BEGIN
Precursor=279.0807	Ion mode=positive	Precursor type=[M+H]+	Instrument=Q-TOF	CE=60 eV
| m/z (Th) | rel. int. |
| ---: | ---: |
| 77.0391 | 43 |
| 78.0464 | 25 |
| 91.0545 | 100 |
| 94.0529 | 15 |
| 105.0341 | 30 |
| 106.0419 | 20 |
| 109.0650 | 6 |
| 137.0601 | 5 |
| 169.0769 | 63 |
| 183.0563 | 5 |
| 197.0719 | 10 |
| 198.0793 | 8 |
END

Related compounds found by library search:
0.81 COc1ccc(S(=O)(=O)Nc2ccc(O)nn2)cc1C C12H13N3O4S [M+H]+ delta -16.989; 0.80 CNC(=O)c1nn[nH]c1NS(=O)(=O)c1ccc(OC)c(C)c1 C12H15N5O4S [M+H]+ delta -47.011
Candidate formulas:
C7H13F3N2O6 (+3.1 ppm), C13H14N2O3S (+3.3 ppm), C9H13F2N4O2P (-3.6 ppm); 43 CHNOPSFCl formulas within 10 ppm
MolecularFormula:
C13H14N2O3S
Which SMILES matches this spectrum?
COc1ccc(S(=O)(=O)Nc2ccccn2)cc1C
Name:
4-methoxy-3-methyl-N-(pyridin-2-yl)benzene-1-sulfonamide
